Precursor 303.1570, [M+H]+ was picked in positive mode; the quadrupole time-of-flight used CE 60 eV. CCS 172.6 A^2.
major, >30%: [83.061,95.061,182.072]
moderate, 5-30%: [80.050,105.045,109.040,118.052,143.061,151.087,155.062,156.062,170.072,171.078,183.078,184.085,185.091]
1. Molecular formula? C14H18N6O2
2. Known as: N-methyl-6-{[(2S,3S)-2-(1-methyl-1H-pyrazol-5-yl)oxolan-3-yl]amino}pyridazine-3-carboxamide
3. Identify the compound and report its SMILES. CNC(=O)c1ccc(NC2CCOC2c2ccnn2C)nn1
